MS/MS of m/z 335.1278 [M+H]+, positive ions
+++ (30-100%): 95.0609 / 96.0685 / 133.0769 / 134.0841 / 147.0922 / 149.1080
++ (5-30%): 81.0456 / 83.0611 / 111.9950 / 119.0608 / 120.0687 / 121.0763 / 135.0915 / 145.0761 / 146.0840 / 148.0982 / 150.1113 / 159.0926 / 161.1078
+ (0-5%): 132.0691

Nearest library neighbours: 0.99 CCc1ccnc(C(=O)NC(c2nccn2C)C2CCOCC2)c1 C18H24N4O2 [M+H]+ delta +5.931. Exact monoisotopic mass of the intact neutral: 334.1197. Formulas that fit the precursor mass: C16H19ClN4O2 (+2.6 ppm), C11H24F2N2O3S2 (+2.6 ppm), C15H23ClO6 (+6.6 ppm), C14H18ClF3N4 (+9.9 ppm); 76 CHNOPSFCl formulas within 10 ppm. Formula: C16H19ClN4O2. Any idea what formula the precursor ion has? C16H20ClN4O2+. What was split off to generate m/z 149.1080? C7H7ClN2O2. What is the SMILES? Cn1ccnc1C(NC(=O)c1ccc(Cl)cn1)C1CCOCC1. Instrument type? Bruker timsTOF Pro 2. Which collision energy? 60 eV. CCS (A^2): 179.9.
